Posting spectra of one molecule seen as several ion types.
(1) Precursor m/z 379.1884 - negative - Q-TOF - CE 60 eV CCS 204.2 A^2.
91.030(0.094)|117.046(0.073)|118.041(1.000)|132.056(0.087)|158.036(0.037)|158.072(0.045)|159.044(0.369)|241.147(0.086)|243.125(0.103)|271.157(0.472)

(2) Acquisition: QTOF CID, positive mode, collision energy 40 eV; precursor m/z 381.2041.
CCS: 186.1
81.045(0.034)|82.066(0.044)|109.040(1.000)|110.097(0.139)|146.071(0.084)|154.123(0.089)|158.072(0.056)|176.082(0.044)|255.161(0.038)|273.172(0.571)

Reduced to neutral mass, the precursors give 380.1957 from 379.1884 as [M-H]-; 380.1968 from 381.2041 as [M+H]+.
- From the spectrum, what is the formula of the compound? C20H24N6O2
- Assign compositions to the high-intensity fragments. from the [M-H]- precursor, 271.157 C15H19N4O-; 243.125 C13H15N4O-; 132.056 C7H6N3-; 118.041 C6H4N3-; 91.030 C5H3N2-
- Suggested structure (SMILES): Cc1nc(C(=O)N2CCC(C3OCCC3Nc3ccc(C#N)cn3)CC2)c[nH]1
